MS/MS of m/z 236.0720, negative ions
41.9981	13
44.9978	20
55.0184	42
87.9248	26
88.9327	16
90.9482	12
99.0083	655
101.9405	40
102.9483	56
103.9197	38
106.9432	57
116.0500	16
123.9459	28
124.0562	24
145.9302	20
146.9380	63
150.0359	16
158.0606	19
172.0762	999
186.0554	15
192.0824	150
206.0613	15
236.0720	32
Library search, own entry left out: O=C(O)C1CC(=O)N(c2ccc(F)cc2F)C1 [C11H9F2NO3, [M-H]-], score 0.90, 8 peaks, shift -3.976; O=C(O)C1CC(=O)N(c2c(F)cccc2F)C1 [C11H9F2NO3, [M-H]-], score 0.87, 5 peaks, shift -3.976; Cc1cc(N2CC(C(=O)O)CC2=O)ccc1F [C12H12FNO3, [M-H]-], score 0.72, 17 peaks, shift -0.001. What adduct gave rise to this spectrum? [M-H]-. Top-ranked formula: C12H12FNO3. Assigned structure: Cc1ccc(N2CC(C(=O)O)CC2=O)c(F)c1. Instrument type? Orbitrap ID-X. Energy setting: 30% (normalized).
